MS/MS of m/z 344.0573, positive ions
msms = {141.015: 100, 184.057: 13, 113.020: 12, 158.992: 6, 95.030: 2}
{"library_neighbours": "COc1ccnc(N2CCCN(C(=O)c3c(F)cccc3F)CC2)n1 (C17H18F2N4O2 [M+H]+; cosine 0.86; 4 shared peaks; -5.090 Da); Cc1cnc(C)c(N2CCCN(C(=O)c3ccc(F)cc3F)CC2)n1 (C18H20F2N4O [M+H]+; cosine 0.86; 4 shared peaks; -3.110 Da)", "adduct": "[M+H]+", "formula": "C15H12F3NO3S", "rdbe": "9", "smiles": "O=C(NCCS(=O)(=O)c1ccccc1F)c1cc(F)ccc1F", "name": "2,5-difluoro-N-[2-(2-fluorobenzenesulfonyl)ethyl]benzamide", "instrument": "Bruker timsTOF Pro 2", "collision_energy": "40 eV", "ccs": "169.1"}
